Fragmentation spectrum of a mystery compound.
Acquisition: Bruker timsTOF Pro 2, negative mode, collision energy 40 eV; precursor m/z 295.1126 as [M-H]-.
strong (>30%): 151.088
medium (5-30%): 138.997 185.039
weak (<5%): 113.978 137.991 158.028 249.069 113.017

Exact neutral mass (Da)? 296.1195. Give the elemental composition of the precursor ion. C14H19N2O3S-. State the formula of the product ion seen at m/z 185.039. C7H9N2O2S-. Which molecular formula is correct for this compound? C14H20N2O3S. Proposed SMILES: CCOC(=O)Cc1csc(NC(=O)CC2CCCC2)n1.
